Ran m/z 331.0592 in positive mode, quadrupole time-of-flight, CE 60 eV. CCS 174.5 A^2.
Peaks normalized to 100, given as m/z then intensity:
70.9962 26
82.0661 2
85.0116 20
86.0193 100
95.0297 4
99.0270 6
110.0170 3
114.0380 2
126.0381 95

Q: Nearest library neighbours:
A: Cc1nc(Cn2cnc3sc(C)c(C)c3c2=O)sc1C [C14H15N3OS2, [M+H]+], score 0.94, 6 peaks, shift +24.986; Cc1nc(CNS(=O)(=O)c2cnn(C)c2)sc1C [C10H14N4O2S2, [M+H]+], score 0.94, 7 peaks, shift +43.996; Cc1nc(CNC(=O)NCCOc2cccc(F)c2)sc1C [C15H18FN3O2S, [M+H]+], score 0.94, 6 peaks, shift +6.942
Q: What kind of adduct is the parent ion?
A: [M+H]+
Q: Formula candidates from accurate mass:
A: C13H15FN2O3S2 (+3.4 ppm), C9H11F4N4O3P (+4.3 ppm), C11H19ClO7S (-6.3 ppm); 105 CHNOPSFCl formulas within 10 ppm
Q: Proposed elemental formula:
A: C13H15FN2O3S2
Q: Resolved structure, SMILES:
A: COc1cc(S(=O)(=O)NCc2nc(C)c(C)s2)ccc1F
